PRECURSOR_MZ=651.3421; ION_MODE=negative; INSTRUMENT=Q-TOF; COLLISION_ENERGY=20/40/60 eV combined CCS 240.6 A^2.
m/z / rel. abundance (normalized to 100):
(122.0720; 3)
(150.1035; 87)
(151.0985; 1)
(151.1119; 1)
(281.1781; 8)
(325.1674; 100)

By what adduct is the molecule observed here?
[2M-H]-
Which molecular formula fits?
C18H22N4O2
Elemental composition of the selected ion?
C36H43N8O4-
Inferred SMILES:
Cn1c(CN2Cc3ccccc3C(C(=O)O)C2)nnc1C1CCC1
Substance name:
2-[(5-cyclobutyl-4-methyl-4H-1,2,4-triazol-3-yl)methyl]-1,2,3,4-tetrahydroisoquinoline-4-carboxylic acid
